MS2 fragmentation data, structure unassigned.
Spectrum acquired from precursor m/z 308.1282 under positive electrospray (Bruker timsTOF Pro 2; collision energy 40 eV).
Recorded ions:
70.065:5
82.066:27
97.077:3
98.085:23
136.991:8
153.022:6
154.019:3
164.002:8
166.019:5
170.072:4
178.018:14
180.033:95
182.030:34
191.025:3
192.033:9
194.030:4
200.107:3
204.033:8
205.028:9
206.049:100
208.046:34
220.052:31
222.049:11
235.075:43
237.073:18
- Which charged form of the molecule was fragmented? [M+H]+
- From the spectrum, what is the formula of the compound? C14H18ClN5O
- Groups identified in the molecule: amide, tertiary amine, aniline nitrogen, nitrile, pyridine, piperazine, aryl chloride
- Annotation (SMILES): CCNC(=O)CN1CCN(c2ncc(C#N)cc2Cl)CC1
- Name: 2-[4-(3-chloro-5-cyanopyridin-2-yl)piperazin-1-yl]-N-ethylacetamide
